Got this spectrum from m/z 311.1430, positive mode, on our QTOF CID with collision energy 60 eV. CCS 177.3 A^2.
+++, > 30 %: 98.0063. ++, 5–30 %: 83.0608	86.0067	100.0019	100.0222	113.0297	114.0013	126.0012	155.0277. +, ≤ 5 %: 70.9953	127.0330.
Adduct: [M+H]+
Formula: C15H22N2O3S
Smiles: CCOC(=O)CN(C(=O)c1cnc(C)s1)C1CCCCC1
